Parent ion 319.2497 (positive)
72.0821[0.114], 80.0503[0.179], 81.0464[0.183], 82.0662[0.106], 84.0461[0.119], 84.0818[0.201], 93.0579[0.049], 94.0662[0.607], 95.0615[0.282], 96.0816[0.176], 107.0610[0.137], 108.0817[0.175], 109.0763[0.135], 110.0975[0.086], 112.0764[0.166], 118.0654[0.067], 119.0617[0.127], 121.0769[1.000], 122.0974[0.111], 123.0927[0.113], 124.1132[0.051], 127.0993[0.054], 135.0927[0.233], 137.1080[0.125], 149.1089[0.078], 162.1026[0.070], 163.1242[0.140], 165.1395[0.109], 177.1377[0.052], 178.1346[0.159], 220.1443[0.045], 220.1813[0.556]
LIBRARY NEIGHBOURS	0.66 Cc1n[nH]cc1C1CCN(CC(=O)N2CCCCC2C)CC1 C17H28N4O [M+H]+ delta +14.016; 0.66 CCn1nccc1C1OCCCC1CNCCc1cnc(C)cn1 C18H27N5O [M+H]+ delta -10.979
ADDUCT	[M+H]+
FORMULA	C18H30N4O
FRAGMENTS	220.1813 C13H22N3+, 121.0769 C7H9N2+, 94.0662 C6H8N+
SMILES	C1CC(c2ccnn2CCC)CCN1C1CCN(C(C)C)C1=O
INSTRUMENT	Bruker timsTOF Pro 2
COLLISION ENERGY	60 eV
CCS	187.2
